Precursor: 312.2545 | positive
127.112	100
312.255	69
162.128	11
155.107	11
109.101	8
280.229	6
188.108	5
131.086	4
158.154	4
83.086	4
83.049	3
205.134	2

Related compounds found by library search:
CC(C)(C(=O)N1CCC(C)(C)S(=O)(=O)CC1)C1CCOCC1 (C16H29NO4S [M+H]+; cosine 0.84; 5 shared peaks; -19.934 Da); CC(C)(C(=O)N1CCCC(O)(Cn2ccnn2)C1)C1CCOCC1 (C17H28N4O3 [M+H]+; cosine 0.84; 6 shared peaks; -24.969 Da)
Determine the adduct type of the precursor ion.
[M+H]+
Give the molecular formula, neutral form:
C18H33NO3
Assign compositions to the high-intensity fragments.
280.229 C17H30NO2+; 162.128 C11H16N+; 155.107 C9H15O2+; 127.112 C8H15O+; 109.101 C8H13+
Which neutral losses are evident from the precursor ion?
CH4O (methanol) to 280.229
Groups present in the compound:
amide, methoxy
SMILES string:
COCCC1CCCCN(C(=O)C(C)(C)C2CCOCC2)C1
Instrument:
Bruker timsTOF Pro 2
CE:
20 eV
CCS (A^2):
175.1
